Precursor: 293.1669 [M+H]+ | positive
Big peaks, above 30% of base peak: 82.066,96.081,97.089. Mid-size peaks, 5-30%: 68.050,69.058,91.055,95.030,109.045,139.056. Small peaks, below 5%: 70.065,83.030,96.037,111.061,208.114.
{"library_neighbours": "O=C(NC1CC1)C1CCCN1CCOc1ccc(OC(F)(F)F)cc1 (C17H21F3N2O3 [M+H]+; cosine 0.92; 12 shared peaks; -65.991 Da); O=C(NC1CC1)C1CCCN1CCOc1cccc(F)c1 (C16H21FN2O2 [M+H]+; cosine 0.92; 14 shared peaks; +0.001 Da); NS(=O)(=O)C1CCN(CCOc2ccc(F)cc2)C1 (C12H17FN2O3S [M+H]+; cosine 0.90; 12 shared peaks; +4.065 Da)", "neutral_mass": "292.1587", "candidate_formulas": "C13H22F2N2O3 (-0.8 ppm), C16H21FN2O2 (+3.1 ppm), C16H24N2OS (-4.5 ppm), C19H20N2O (+7.1 ppm); 15 CHNOPSFCl formulas within 10 ppm", "formula": "C16H21FN2O2", "fragments": "109.045 C7H6F+; 97.089 C6H11N+; 96.081 C6H10N+; 82.066 C5H8N+; 68.050 C4H6N+", "groups": "amide, tertiary amine, benzene ring, pyrrolidine, aryl fluoride", "smiles": "O=C(NC1CC1)C1CCCN1CCOc1ccccc1F", "instrument": "Bruker timsTOF Pro 2", "collision_energy": "60 eV", "ccs": "167.3"}
